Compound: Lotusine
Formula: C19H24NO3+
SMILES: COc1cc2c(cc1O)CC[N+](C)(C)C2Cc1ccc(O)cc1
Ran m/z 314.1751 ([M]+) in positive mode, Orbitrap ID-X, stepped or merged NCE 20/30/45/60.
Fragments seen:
{58.0648, 86.6} [C3H8N+], {107.0487, 26.5} [C7H7O+], {121.0644, 3.9} [C8H9O+], {143.0488, 3.0} [C10H7O+], {175.0752, 4.4} [C11H11O2+], {237.0909, 4.5} [C16H13O2+], {269.1171, 13.2} [C17H17O3+], {314.1749, 100.0} [C19H24NO3+].
